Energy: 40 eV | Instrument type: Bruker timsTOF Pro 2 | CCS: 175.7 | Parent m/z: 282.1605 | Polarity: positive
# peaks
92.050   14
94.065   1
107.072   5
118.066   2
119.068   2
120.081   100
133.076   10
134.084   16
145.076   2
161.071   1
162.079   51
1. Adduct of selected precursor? [M+H]+
2. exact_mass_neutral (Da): 281.1528
3. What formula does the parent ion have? C17H20N3O+
4. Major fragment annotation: 162.079 C9H10N2O+, 134.084 C8H10N2+, 133.076 C8H9N2+, 120.081 C8H10N+, 92.050 C6H6N+
5. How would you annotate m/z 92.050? C6H6N+
6. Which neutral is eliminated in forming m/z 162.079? C8H10N
7. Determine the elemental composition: C17H19N3O
8. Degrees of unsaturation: 10
9. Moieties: lactam, aniline nitrogen, benzene ring, pyridine
10. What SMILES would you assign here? Cc1ccnc(C(C)Nc2ccc3c(c2)CCC(=O)N3)c1
